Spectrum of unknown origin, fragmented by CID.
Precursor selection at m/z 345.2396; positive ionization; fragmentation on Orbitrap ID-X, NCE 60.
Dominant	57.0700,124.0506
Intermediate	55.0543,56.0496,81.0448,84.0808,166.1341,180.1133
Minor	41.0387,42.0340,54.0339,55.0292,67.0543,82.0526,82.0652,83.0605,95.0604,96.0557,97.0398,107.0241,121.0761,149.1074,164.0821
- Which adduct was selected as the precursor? [M+H]+
- Peak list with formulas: 180.1133 C9H14N3O+, 124.0506 C5H6N3O+, 84.0808 C5H10N+, 57.0700 C4H9+, 56.0496 C3H6N+
- Motif-indicating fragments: 84.0808 = tetrahydropyridinium (piperidine type), 57.0700 = butyl cation
- Predicted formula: C18H28N6O
- Annotation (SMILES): Cc1c(NC(=O)N2CCC(c3ccnn3C)CC2)cnn1CC(C)C
